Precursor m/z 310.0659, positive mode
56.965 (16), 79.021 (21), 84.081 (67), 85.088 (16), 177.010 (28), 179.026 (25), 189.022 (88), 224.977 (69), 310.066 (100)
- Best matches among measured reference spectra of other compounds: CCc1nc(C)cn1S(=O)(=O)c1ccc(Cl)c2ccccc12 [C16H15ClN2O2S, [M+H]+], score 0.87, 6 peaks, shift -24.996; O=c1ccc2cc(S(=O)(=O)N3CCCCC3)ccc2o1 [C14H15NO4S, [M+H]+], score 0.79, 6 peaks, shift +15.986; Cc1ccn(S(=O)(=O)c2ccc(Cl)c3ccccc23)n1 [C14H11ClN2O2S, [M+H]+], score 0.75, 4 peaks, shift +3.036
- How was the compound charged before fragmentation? [M+H]+
- Suggest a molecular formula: C15H16ClNO2S
- For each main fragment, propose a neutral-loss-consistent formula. 224.977 C10H6ClO2S+, 85.088 C5H11N+, 84.081 C5H10N+
- Canonical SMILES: O=S(=O)(c1ccc(Cl)c2ccccc12)N1CCCCC1
- Instrument: Orbitrap ID-X
- Energy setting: NCE 20/30/60 merged
